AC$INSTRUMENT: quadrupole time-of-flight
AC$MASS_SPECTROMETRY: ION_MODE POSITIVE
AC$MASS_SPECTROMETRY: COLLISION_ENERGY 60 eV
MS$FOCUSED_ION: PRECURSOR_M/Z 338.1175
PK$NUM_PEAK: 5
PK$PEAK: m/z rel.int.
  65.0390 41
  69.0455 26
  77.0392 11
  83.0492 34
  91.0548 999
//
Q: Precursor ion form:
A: [M+H]+
Q: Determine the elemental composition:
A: C15H19N3O4S
Q: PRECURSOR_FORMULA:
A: C15H20N3O4S+
Q: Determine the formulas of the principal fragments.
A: 91.0548 C7H7+; 83.0492 C5H7O+; 65.0390 C5H5+
Q: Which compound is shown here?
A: 2-methyl-N-{[(2S,3S)-2-(3-methyl-1,2,4-oxadiazol-5-yl)oxolan-3-yl]methyl}benzene-1-sulfonamide
Q: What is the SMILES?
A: Cc1noc(C2OCCC2CNS(=O)(=O)c2ccccc2C)n1
